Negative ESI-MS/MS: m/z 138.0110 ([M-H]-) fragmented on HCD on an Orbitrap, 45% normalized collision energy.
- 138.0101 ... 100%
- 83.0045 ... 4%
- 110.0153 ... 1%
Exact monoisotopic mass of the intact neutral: 139.0182
Formula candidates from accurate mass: C5H2FN3O (+0.6 ppm), C7H6ClN (-4.3 ppm)
What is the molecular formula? C5H2FN3O
Which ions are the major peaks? 83.0045 C3FN2-
Assigned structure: N#Cc1nc(F)c[nH]c1=O
